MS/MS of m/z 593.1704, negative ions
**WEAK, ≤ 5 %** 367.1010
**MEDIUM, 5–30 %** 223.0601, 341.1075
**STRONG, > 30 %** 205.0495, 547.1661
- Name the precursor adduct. [M+HCOO]-
- Possible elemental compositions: C13H26F6N10O5S (+1.7 ppm), C25H30Cl2F4N4O (-2.0 ppm), C21H33N4O9PS (+2.9 ppm), C23H32O15 (-3.5 ppm), C23H23F3N8O5 (-3.9 ppm); 305 CHNOPSFCl formulas within 5 ppm
- State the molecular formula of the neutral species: C23H32O15
- What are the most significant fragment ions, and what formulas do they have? 547.1661 C23H31O15-; 367.1010 C17H19O9-; 341.1075 C12H21O11-; 223.0601 C11H11O5-; 205.0495 C11H9O4-
- So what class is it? Hydroxycinnamic acids and derivatives
- Compound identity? Sibiricose A6
- Structure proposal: COc1cc(C=CC(=O)OC2C(O)C(CO)OC2(CO)OC2OC(CO)C(O)C(O)C2O)cc(OC)c1O
- Source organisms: Polygala tenuifolia, Polygala sibirica, among others
- Which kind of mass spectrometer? Orbitrap ID-X
- Energy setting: NCE 20%
